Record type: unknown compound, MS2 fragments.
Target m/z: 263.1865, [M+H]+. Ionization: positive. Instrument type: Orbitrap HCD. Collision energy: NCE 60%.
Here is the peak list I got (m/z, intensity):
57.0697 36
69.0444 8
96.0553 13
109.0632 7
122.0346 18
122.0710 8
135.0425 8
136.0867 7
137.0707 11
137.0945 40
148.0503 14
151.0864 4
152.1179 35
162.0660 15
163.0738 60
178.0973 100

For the [M+H]+ case the neutral comes to 263.1865 - 1.0073 = 262.1792 Da.
Mass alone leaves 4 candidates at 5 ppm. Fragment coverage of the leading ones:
C14H22N4O -0.5 ppm, 100%
C14H30S2 +1.3 ppm, 9%
C11H23FN4O2 -4.9 ppm, 12%
The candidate C14H22N4O wins on explained fragment intensity; error -0.5 ppm, RDBE 6.
Assign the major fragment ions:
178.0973 C9H12N3O+, loss of C5H11N
163.0738 C8H9N3O+, loss of C6H14N
152.1179 C8H14N3+, loss of C6H9NO
137.0945 C7H11N3+, loss of C7H12NO
57.0697 C4H9+, loss of C10H14N4O; butyl cation
For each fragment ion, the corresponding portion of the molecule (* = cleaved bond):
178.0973 *C(=O)Nc1cnc(C(C)(C)C)nc1
152.1179 *Nc1cnc(C(C)(C)C)nc1
57.0697 *C(C)(C)C
These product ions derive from CC1CC(NC(=O)Nc2cnc(C(C)(C)C)nc2)C1, molecular formula C14H22N4O.
